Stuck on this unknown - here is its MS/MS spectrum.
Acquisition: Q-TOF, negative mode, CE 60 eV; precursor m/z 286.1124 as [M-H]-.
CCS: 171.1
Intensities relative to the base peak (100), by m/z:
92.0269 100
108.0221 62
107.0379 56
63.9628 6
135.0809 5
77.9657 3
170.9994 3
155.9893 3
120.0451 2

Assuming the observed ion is [M-H]-, M is 286.1124 + 1.0073 = 287.1197 Da.
Only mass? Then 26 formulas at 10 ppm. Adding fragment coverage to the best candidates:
C12H19FN3O2P -0.7 ppm, 96%
C13H21NO4S +1.9 ppm, 100%
C6H16ClF2N9 +4.0 ppm, 96%
C8H22ClN5O2S +4.9 ppm, 97%
C7H22N5O3PS +5.5 ppm, 99%
Of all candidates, C13H21NO4S explains the product ions best (+1.9 ppm, RDBE 4).
Assign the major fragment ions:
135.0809 C9H11O-, loss of C4H9NO3S
92.0269 C6H4O-, loss of C7H16NO3S
77.9657 NO2S-, loss of C13H20O2
63.9628 O2S-, loss of C13H20NO2
Bond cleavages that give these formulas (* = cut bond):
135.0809 *c1ccc(OCCC)cc1
92.0269 *Oc1ccc(*)cc1
77.9657 *NS(*)(=O)=O
This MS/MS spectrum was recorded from O(CCC)c1ccc(S(=O)(=O)NC(CC)CO)cc1, which has the formula C13H21NO4S.
Configuration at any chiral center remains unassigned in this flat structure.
